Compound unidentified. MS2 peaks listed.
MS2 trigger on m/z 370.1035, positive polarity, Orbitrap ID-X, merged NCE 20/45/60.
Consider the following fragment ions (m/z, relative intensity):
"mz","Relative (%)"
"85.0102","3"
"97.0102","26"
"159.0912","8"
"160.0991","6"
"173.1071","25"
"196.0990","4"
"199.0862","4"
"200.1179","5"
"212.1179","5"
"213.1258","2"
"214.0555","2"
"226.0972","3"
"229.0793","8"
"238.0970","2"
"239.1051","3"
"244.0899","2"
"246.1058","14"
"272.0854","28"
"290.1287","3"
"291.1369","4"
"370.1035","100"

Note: [M+H]+ assumed; M = 370.1035 - 1.0073 = 369.0962 Da.
At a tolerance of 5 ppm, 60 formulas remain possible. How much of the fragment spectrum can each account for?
C9H17F2N9OS2 -0.9 ppm, 100%
C16H17F2N3O3S +1.0 ppm, 100%
C11H15N9O4S -1.5 ppm, 86%
C19H19N3OS2 -2.0 ppm, 100%
Parsimony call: C19H19N3OS2 (-2.0 ppm, RDBE 12) beats C9H17F2N9OS2, which covers the fragments equally but needs more heteroatom kinds.
Top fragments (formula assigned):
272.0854 C14H14N3OS+, loss of C5H6S
246.1058 C13H16N3S+, loss of C6H4OS
229.0793 C13H13N2S+, loss of C6H7NOS
212.1179 C13H14N3+, loss of C6H6OS2
200.1179 C12H14N3+, loss of C7H6OS2
196.0990 C13H12N2+, loss of C6H8NOS2
97.0102 C5H5S+, loss of C14H15N3OS
Rough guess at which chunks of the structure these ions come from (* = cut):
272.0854 *C(=O)Nc1c2c(nn1-c1cccc(C)c1C)CSC2
246.1058 *Nc1c2c(nn1-c1cccc(C)c1C)CSC2
229.0793 *c1c2c(nn1-c1cccc(C)c1C)CSC2
97.0102 *Cc1cccs1
The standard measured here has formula C19H19N3OS2 and structure Cc1cccc(-n2nc3c(c2NC(=O)Cc2cccs2)CSC3)c1C.
